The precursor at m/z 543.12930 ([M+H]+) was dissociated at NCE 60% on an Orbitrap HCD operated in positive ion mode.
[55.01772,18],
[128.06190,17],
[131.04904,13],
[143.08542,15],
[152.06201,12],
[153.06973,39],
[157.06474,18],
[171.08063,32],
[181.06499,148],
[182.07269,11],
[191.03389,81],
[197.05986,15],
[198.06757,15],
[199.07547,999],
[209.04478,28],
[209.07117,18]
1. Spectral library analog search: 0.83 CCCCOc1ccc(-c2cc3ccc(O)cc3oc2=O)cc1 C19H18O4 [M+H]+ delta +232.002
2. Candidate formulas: C23H19F5N4O6 (-0.8 ppm), C30H22O10 (+1.3 ppm), C20H28F2N2O9S2 (+2.9 ppm); 344 CHNOPSFCl formulas within 5 ppm
3. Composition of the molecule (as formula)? C30H22O10
4. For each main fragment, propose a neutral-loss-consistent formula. 199.07547 C13H11O2+, 191.03389 C10H7O4+, 181.06499 C13H9O+, 171.08063 C12H11O+, 153.06973 C12H9+
5. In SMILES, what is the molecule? O=C(c1c(O)cc(O)cc1O)C(c1coc2cc(O)cc(O)c2c1=O)C(c1ccc(O)cc1)c1ccc(O)cc1
6. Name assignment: Chamaechromone
7. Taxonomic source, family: Thymelaeaceae
